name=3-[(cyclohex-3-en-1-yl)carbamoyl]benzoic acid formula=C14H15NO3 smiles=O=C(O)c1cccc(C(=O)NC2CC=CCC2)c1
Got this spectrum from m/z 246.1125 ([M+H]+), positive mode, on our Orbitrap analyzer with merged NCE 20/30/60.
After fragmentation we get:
# tall (30-100%)
79.0540 [C6H7+], 81.0698 [C6H9+], 149.0234 [C8H5O3+], 166.0501 [C8H8NO3+], 246.1126 [C14H16NO3+]
# medium (5-30%)
53.0384 [C4H5+], 65.0383 [C5H5+], 95.0489 [C6H7O+], 105.0334 [C7H5O+], 121.0282 [C7H5O2+], 123.0441 [C7H7O2+], 139.0388
# short (0-5%)
41.0385 [C3H5+], 44.0130 [CH2NO+]
